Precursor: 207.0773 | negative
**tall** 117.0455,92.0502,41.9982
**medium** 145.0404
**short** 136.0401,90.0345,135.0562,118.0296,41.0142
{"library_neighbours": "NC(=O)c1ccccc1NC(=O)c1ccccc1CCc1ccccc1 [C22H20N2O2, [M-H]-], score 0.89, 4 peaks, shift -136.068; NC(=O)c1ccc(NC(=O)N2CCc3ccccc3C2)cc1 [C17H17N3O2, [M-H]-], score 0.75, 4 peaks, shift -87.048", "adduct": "[M-H]-", "candidate_formulas": "C8H14F2N2S (0.0 ppm), C10H12N2O3 (-1.0 ppm), C5H13ClN6O (+3.1 ppm)", "formula": "C10H12N2O3", "class": "Benzene and substituted derivatives / Benzoic acids and derivatives", "smiles": "CC(NC(=O)c1ccccc1N)C(=O)O", "name": "Anthraniloylalanin", "instrument": "Orbitrap ID-X", "collision_energy": "60% (normalized)"}
